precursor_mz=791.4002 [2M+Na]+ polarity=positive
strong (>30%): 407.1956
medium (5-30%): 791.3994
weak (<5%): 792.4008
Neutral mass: 384.2049
Which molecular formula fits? C22H28N2O4
MS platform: Bruker timsTOF Pro 2
CE: 20 eV
CCS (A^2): 277.2
